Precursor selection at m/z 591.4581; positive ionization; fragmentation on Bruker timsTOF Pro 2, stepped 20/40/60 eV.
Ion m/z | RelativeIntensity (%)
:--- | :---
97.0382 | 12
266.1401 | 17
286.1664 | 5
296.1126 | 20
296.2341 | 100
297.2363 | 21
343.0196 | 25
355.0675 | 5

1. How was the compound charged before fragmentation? [2M+H]+
2. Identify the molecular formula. C16H29N3O2
3. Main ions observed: 296.2341 C16H30N3O2+; 97.0382 C4H5N2O+
4. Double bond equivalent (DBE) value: 4
5. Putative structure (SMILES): C12CCC1(N)CN(C(=O)NCC(C)(C)C1CCOCC1)C2
